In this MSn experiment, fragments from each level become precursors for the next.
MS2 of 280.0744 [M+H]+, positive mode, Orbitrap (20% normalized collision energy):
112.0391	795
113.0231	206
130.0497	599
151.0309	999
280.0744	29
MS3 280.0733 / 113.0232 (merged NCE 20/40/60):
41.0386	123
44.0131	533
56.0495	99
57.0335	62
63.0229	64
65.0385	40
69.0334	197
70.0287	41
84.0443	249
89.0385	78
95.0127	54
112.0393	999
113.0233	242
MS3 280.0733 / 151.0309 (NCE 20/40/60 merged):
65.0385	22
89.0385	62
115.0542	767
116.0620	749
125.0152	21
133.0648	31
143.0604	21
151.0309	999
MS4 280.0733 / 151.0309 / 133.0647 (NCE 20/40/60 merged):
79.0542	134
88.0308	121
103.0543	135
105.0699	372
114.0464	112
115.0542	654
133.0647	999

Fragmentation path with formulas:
C14H15ClNO3+, minus C9H10ClN gives C5H5O3+
C14H15ClNO3+, minus C5H7NO3 gives C9H8Cl+
- What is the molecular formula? C14H14ClNO3
- Translate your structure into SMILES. O=C(O)C1CC1C(=O)NC1CCc2c(Cl)cccc21
